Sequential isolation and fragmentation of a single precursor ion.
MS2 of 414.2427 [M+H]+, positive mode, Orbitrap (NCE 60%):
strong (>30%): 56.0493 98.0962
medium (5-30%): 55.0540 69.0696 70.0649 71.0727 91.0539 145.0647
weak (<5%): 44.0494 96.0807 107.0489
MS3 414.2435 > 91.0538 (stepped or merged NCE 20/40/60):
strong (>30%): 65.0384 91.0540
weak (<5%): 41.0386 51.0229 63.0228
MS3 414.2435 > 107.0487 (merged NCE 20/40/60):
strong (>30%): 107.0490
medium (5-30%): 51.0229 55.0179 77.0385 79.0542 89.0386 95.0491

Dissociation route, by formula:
C28H32NO2+ -(C21H25NO2)-> C7H7+
C28H32NO2+ -(C21H25NO)-> C7H7O+
Question: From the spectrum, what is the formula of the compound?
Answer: C28H31NO2
Question: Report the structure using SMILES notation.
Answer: Oc1ccc2c(c1)CCC(c1ccccc1)C2c1ccc(OCCN2CCCC2)cc1
Question: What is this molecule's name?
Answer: Lasofoxifene
